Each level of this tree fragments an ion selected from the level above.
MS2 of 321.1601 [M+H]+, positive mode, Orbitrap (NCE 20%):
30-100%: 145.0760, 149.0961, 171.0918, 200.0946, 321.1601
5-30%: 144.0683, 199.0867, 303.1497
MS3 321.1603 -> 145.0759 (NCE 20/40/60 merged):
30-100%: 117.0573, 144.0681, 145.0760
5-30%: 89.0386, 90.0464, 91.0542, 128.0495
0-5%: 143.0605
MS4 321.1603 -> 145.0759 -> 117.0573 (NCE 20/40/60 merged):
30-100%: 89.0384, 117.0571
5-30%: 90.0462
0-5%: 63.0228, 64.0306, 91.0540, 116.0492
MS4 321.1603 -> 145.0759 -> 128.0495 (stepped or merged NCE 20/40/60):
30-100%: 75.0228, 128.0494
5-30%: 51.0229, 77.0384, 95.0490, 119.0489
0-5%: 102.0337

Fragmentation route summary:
C20H21N2O2+ -(C11H12O2)-> C9H9N2+ -(CH2N)-> C8H7N+
C20H21N2O2+ -(C11H12O2)-> C9H9N2+ -(H3N)-> C9H6N+
1. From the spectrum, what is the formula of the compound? C20H20N2O2
2. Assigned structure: Cc1ccc(OC(C)C(=O)Nc2cccc3cccnc23)c(C)c1
